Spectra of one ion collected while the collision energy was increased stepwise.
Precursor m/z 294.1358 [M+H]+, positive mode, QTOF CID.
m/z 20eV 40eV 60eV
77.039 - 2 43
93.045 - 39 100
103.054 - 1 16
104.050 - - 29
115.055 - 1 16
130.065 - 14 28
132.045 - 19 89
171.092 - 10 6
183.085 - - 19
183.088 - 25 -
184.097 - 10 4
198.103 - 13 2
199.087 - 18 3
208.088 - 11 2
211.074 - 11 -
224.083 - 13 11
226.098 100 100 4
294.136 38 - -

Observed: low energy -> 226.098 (C13H12N3O+) base peak; high energy -> 93.045 (C5H5N2+) base peak.
{"formula": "C16H15N5O", "smiles": "Cc1cnc(C(=O)Nc2cccc(Cn3ccnc3)c2)cn1"}
